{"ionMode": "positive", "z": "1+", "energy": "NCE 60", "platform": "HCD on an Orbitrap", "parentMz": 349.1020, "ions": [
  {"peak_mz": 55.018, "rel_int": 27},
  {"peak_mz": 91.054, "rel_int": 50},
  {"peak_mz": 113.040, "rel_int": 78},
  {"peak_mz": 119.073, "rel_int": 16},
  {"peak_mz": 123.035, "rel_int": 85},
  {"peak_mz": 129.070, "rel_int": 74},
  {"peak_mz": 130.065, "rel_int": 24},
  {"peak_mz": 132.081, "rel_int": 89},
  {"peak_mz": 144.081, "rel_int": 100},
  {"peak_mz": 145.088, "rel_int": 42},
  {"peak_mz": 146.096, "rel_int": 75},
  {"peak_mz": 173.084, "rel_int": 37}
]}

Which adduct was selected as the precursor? [M+H]+. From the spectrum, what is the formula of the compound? C17H17FN2O3S. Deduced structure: O=C1CCC(NS(=O)(=O)c2ccc(F)cc2)C(c2ccccc2)N1.
